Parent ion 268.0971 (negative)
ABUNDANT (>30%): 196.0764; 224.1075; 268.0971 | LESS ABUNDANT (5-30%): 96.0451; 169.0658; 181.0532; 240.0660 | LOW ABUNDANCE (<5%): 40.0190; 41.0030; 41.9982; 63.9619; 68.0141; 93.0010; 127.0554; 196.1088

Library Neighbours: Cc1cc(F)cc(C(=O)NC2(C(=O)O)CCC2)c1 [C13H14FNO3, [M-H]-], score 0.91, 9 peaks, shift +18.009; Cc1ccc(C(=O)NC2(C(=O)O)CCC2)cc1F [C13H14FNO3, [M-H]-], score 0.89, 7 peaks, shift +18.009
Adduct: [M-H]-
Candidate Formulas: C11H15F4NO2 (+1.8 ppm), C11H24ClNS2 (+1.9 ppm), C14H17F2NS (-2.2 ppm), C16H15NO3 (-3.0 ppm), C9H20FN3OS2 (+4.4 ppm); 11 CHNOPSFCl formulas within 5 ppm
Formula: C16H15NO3
Diagnostic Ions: 41.9982 = cyanate
Smiles: c1ccc2ccc(C(=O)NC3(C(=O)O)CCC3)cc2c1
Instrument: Orbitrap ID-X, MSn scans merged into one pseudo-MS2
Collision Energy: merged NCE 20/30/40/60
